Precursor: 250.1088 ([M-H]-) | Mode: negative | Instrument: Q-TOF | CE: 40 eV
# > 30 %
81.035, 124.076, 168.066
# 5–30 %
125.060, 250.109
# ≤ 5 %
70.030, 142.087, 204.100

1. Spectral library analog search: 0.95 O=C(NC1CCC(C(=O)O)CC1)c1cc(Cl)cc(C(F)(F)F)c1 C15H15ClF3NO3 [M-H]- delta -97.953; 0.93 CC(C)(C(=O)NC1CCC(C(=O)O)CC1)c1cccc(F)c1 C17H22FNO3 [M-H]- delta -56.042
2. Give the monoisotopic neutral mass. 251.1158
3. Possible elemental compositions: C13H17NO4 (+1.3 ppm), C11H19F2NOS (+2.1 ppm), C14H13N5 (-4.1 ppm), C11H22FNS2 (-6.7 ppm), C11H14FN5O (-8.6 ppm); 9 CHNOPSFCl formulas within 10 ppm
4. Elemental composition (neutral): C13H17NO4
5. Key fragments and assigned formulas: 168.066 C8H10NO3-, 142.087 C7H12NO2-, 125.060 C7H9O2-, 124.076 C7H10NO-, 81.035 C5H5O-
6. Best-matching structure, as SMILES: Cc1ccoc1C(=O)NC1CCC(C(=O)O)CC1
7. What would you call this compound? 4-(3-methylfuran-2-amido)cyclohexane-1-carboxylic acid
